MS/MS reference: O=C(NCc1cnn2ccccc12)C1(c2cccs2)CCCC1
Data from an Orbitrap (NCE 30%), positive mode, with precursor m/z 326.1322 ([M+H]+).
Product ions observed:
119.0601  7.3 [C7H7N2+]
119.0853  2.4
131.0601  100.0 [C8H7N2+]
151.0574  3.2 [C9H11S+]
153.0730  2.6 [C9H13S+]
174.0662  10.0 [C9H8N3O+]
326.1320  2.5 [C18H20N3OS+]
